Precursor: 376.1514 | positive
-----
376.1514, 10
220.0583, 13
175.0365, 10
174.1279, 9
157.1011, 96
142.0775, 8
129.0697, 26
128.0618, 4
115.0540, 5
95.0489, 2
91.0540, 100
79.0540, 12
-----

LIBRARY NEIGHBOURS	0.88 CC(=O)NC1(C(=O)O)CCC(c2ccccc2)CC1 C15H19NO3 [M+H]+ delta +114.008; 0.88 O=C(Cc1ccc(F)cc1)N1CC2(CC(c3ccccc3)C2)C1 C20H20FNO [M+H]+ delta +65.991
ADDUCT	[M+H-H2O]+
CANDIDATE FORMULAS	C19H24F5NS (-0.7 ppm), C21H22F3NO3 (-1.2 ppm), C15H30ClF2NO4S (-1.3 ppm), C16H25F6NOS (-3.6 ppm); 62 CHNOPSFCl formulas within 5 ppm
FORMULA	C21H22F3NO3
PRECURSOR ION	C21H21F3NO2+
DIAGNOSTIC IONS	91.0540 = benzyl/tropylium
SMILES	C1CC(O)(c2ccccc2)CCC1NC(=O)Cc1ccc(OC(F)(F)F)cc1
INSTRUMENT	Orbitrap ID-X
COLLISION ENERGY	stepped or merged NCE 20/30/60
